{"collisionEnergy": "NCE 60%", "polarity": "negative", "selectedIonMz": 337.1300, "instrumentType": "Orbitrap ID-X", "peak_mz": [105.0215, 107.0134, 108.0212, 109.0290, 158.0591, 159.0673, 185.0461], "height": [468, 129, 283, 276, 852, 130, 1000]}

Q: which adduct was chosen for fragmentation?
[M-H]-
What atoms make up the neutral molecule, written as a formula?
C18H18N4O3
Annotate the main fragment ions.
185.0461 C9H5N4O-, 159.0673 C8H7N4-, 158.0591 C8H6N4-
Substructure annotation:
amide, methoxy, benzene ring
Report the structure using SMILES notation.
CCOc1ccc(C(=O)Nc2cccc(-c3ncn[nH]3)c2)cc1OC
